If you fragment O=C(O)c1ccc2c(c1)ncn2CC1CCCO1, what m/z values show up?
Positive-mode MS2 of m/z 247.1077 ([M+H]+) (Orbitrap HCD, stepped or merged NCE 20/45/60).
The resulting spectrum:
mass/charge: 43.0177, 55.0540, 57.0696, 67.0539, 85.0645, 159.0064, 163.0501, 247.1075
Rel. Int.: 318, 36, 63, 134, 82, 36, 84, 1000
ann: C2H3O+, C4H7+, C4H9+, C5H7+, C5H9O+, -, C8H7N2O2+, C13H15N2O3+
